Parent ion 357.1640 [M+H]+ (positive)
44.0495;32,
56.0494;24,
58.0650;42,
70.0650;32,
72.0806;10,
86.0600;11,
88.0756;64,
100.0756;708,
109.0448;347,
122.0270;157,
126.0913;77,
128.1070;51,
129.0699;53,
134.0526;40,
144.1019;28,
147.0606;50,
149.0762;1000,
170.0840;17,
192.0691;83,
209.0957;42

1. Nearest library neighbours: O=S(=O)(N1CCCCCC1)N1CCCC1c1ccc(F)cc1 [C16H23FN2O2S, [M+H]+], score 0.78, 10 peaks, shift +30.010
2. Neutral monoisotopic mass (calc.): 356.1570
3. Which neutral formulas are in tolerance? C14H30Cl2N4S (-0.3 ppm), C28H20 (+0.6 ppm), C17H25FN2O3S (-0.8 ppm), C18H29O3PS (-2.2 ppm); 34 CHNOPSFCl formulas within 5 ppm
4. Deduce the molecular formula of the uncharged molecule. C17H25FN2O3S
5. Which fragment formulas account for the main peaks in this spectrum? 149.0762 C10H10F+, 109.0448 C7H6F+, 100.0756 C5H10NO+
6. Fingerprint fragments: 109.0448 = fluorobenzyl, 100.0756 = methylene-morpholinium
7. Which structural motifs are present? tertiary amine, sulfonamide, benzene ring, morpholine, aryl fluoride
8. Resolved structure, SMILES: O=S(=O)(CCCN1CCOCC1)NC1CCCc2ccc(F)cc21
9. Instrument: Orbitrap ID-X
10. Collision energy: 60% (normalized)
